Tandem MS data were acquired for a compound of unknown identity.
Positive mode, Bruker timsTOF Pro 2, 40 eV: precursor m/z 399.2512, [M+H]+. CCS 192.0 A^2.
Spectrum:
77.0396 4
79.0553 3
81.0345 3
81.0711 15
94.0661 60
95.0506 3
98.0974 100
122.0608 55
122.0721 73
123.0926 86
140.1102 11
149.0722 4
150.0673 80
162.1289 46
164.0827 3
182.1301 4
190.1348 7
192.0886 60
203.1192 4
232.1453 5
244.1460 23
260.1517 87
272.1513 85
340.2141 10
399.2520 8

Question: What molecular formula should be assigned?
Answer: C21H30N6O2
Question: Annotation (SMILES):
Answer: CC(=O)NC1(c2noc(C3CCc4nnn(C5CCCC5)c4C3)n2)CCCCC1
